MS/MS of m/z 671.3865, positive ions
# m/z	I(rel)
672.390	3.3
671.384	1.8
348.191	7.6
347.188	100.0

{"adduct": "[2M+Na]+", "formula": "C16H28N4OS", "fragments": "347.188 C16H28N4NaOS+", "instrument": "Bruker timsTOF Pro 2", "collision_energy": "20 eV", "ccs": "269.7"}
